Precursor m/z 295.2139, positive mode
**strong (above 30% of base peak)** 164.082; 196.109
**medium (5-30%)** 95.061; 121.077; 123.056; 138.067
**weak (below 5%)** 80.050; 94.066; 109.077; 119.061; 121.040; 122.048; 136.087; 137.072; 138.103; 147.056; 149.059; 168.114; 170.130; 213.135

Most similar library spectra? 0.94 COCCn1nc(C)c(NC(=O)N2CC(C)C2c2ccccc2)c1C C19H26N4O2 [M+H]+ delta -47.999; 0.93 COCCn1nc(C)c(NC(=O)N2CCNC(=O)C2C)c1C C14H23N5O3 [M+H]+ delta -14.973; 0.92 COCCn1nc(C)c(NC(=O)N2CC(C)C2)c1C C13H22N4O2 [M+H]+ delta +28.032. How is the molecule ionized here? [M+H]+. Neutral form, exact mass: 294.2056. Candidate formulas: C8H26N10S (+1.2 ppm), C13H31N2O3P (-2.1 ppm), C15H26N4O2 (+3.6 ppm), C10H24F2N8 (-8.8 ppm); 10 CHNOPSFCl formulas within 10 ppm. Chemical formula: C15H26N4O2. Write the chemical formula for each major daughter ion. 196.109 C9H14N3O2+, 168.114 C8H14N3O+, 164.082 C8H10N3O+, 147.056 C8H7N2O+, 138.067 C6H8N3O+, 123.056 C6H7N2O+, 121.077 C7H9N2+, 95.061 C5H7N2+. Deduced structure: COCCn1nc(C)c(NC(=O)NC2CCCCC2)c1C. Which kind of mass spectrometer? Bruker timsTOF Pro 2. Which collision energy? 40 eV.
